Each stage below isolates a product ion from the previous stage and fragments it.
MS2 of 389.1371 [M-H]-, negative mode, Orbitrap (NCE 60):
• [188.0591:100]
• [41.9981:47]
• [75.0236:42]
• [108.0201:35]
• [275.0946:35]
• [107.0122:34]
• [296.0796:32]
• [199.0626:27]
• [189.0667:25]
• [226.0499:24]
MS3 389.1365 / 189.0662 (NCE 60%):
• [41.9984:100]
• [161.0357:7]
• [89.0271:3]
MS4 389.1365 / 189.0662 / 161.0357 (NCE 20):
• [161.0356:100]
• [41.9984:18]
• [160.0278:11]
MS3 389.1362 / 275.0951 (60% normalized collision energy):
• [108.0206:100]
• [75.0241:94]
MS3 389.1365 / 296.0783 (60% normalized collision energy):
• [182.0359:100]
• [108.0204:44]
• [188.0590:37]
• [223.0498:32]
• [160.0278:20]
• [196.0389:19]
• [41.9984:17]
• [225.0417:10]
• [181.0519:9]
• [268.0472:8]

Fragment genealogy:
C20H17N6O3-, minus C10H8N4O gives C10H9N2O2-, minus C2H4 gives C8H5N2O2-
C20H17N6O3-, minus C6H7N gives C14H10N5O3-
Formula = C20H18N6O3
Smiles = CCn1c(=O)[nH]c2cc(C(=O)Nc3cnn(Cc4cccnc4)c3)ccc2c1=O
